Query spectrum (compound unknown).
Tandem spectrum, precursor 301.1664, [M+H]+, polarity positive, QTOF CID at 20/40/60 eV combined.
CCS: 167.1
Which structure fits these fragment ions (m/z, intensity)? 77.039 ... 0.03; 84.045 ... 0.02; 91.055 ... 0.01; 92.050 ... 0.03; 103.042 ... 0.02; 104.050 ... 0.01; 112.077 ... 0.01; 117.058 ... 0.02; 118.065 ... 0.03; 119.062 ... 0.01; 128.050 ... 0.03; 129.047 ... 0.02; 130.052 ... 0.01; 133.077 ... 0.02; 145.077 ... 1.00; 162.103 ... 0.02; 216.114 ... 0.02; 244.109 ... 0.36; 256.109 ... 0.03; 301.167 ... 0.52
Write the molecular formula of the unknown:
C16H20N4O2
How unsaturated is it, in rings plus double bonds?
9
Groups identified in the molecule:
amide, lactam, benzene ring, imidazole
In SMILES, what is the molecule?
CCN1CC(C(=O)NCc2nc3ccccc3n2C)CC1=O
Q: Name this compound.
1-ethyl-N-[(1-methyl-1H-1,3-benzodiazol-2-yl)methyl]-5-oxopyrrolidine-3-carboxamide
